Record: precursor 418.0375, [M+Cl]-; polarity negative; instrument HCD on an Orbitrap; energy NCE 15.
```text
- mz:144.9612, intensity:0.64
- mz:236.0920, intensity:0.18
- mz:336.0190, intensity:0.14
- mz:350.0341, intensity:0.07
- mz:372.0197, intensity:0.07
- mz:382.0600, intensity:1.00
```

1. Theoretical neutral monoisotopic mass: 383.0691
2. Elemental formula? C18H19Cl2NO4
3. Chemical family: Pyridines and derivatives / Hydropyridines
4. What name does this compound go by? felodipine
5. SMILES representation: C(C)OC(=O)C1=C(C)NC(C)=C(C(=O)OC)C1c1cccc(Cl)c1Cl
